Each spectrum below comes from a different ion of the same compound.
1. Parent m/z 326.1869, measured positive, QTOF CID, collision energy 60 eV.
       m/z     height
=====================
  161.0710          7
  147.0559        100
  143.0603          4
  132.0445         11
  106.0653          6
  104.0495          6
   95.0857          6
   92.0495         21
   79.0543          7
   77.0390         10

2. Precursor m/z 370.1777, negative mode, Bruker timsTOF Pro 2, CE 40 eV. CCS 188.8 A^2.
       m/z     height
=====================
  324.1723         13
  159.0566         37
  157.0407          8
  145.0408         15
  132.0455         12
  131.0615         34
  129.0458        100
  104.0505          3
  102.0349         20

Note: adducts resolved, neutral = 325.1796 from 326.1869 as [M+H]+; 325.1795 from 370.1777 as [M+HCOO]-.
Question: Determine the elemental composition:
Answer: C19H23N3O2
Question: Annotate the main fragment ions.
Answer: from the [M+HCOO]- precursor, 324.1723 C19H22N3O2-, 159.0566 C9H7N2O-, 145.0408 C8H5N2O-, 131.0615 C8H7N2-, 129.0458 C8H5N2-
Question: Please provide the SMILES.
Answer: O=C(Cn1ncc(=O)c2ccccc21)NCCC1CC2CCC1C2
